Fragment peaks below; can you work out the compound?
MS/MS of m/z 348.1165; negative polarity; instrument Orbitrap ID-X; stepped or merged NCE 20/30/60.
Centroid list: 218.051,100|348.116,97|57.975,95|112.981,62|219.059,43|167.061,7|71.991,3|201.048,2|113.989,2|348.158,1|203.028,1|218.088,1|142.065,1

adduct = [M-H]-
formula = C20H19N3OS
smiles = CC(c1ccccc1)N1C(=O)C(Cc2c[nH]c3ccccc23)NC1=S
